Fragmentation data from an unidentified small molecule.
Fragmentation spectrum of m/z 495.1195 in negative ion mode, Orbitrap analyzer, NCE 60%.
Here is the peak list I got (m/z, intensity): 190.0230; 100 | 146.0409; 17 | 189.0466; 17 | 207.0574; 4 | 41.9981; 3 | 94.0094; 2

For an [M-H]- ion, the uncharged species has mass 495.1195 + 1.0073 = 496.1268 Da.
For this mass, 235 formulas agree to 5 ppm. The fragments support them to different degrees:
C20H21F5N2O7 -0.2 ppm, 100%
C18H18F2N8O7 +0.3 ppm, 100%
C24H16F4N6O2 -0.6 ppm, 100%
C20H24N4O9S +0.8 ppm, 100%
In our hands C24H16F4N6O2 and C20H21F5N2O7 covered the product ions equally; we went with C24H16F4N6O2 (-0.6 ppm, RDBE 18).
Consistent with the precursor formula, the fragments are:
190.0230 C6H3F3N3O-, loss of C18H12FN3O
189.0466 C10H6FN2O-, loss of C14H9F3N4O
146.0409 C9H5FN-, loss of C15H10F3N5O2
Proposed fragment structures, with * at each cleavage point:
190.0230 *C(=O)Nc1c(C(F)(F)F)nn(*)c1C
189.0466 *c1cc(C(N)=O)nc2cc(F)ccc12
146.0409 *c1cc(*)c2ccc(F)cc2n1
The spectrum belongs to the C24H16F4N6O2 compound Cc1c(NC(=O)c2cc(C(N)=O)nc3cc(F)ccc23)c(C(F)(F)F)nn1Cc1ccc(C#N)cc1.
